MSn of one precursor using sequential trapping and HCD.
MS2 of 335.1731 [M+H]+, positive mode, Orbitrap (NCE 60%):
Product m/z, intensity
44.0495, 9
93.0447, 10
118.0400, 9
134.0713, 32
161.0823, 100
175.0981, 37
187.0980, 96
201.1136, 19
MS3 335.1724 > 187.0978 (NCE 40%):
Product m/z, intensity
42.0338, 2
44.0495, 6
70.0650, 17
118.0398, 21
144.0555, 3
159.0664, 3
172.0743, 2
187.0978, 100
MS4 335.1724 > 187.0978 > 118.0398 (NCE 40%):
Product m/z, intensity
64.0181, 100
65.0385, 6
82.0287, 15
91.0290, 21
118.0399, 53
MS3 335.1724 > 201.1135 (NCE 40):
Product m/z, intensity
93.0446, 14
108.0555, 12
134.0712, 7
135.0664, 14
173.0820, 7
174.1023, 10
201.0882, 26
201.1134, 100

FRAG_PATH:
C17H19N8+ -(C7H8N4)-> C10H11N4+ -(C4H7N)-> C6H4N3+
C17H19N8+ -(C6H6N4)-> C11H13N4+
Formula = C17H18N8
Smiles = Cc1cc(N2CCN(c3ncnc4cc[nH]c34)CC2)n2nccc2n1
